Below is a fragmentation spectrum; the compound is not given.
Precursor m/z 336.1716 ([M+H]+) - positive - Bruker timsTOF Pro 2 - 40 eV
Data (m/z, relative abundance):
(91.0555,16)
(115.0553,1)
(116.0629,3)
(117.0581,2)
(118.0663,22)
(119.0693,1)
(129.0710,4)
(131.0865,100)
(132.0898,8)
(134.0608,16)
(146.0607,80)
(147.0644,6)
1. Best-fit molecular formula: C20H21N3O2
2. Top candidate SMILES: O=C1Cc2cc(CNC(=O)NC3CCCc4ccccc43)ccc2N1
3. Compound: 3-[(2-oxo-2,3-dihydro-1H-indol-5-yl)methyl]-1-[(1R)-1,2,3,4-tetrahydronaphthalen-1-yl]urea
